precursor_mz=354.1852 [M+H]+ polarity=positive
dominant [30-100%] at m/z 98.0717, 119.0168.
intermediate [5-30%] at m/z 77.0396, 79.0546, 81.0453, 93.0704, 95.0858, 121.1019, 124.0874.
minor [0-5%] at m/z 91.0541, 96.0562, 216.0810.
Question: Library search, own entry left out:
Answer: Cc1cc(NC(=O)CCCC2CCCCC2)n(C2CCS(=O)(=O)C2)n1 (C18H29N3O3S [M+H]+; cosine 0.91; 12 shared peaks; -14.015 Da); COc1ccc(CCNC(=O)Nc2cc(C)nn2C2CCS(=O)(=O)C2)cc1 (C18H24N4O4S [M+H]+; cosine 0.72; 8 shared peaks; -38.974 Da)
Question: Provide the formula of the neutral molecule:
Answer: C17H27N3O3S
Question: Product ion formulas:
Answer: 124.0874 C6H10N3+, 121.1019 C9H13+, 119.0168 C4H7O2S+, 98.0717 C4H8N3+, 93.0704 C7H9+, 81.0453 C4H5N2+, 79.0546 C6H7+, 77.0396 C6H5+
Question: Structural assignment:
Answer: Cc1cc(NC(=O)CCC2CCCCC2)n(C2CCS(=O)(=O)C2)n1
Question: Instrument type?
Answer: Bruker timsTOF Pro 2
Question: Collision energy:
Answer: 60 eV
Question: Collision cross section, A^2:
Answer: 189.8
